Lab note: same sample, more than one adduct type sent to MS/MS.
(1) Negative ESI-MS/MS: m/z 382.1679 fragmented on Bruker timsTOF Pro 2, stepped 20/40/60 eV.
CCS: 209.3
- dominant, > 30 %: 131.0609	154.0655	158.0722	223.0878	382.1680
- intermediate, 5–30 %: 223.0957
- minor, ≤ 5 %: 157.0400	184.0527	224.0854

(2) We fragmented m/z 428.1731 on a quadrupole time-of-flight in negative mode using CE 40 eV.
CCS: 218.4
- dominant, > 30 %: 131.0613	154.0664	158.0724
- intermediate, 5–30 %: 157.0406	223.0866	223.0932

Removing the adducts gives 383.1752 from 382.1679 as [M-H]-; 383.1749 from 428.1731 as [M+HCOO]-.
Q: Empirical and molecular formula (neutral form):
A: C23H21N5O
Q: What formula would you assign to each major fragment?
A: from the [M-H]- precursor, 223.0878 C14H11N2O-; 158.0722 C9H8N3-; 154.0655 C11H8N-; 131.0609 C8H7N2-
Q: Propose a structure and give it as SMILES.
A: c1cnccc1-c1ccc(C(C)NC(=O)Nc2cnn(-c3ccccc3)c2)cc1
